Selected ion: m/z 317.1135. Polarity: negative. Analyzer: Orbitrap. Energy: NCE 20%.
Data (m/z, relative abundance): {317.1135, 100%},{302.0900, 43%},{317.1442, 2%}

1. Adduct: [M-H]-
2. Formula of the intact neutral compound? C16H18N2O5
3. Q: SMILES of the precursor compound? COc1ccc(CNC(=O)c2cc(=O)c(OC)c[nH]2)cc1OC
